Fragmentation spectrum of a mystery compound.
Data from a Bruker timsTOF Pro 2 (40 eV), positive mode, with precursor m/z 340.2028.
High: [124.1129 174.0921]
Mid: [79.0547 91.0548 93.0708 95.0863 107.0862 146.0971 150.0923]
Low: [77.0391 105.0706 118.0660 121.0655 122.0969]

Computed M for [M+H]+: 340.2028 - 1.0073 = 339.1955
Entry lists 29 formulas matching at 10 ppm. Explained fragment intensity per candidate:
C17H26FN3O3 -0.9 ppm, 100%
C18H30NO3P -2.4 ppm, 100%
C20H25N3O2 +2.5 ppm, 100%
C13H22FN9O +7.0 ppm, 100%
C17H29N3O2S -7.4 ppm, 100%
Rather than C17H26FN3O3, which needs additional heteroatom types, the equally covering C20H25N3O2 is selected (+2.5 ppm, RDBE 10).
Product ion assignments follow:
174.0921 C11H12NO+, loss of C9H14N2O
150.0923 C9H12NO+, loss of C11H14N2O
146.0971 C10H12N+, loss of C10H14N2O2
124.1129 C8H14N+, loss of C12H12N2O2
107.0862 C8H11+, loss of C12H15N3O2
95.0863 C7H11+, loss of C13H15N3O2
93.0708 C7H9+, loss of C13H17N3O2
91.0548 C7H7+, loss of C13H19N3O2; benzyl/tropylium
79.0547 C6H7+, loss of C14H19N3O2
Thus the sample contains N-{[3-(2-oxopyrrolidin-1-yl)phenyl]methyl}-2,3,3a,4,7,7a-hexahydro-1H-isoindole-2-carboxamide (C20H25N3O2), drawn as O=C(NCc1cccc(N2CCCC2=O)c1)N1CC2CC=CCC2C1.
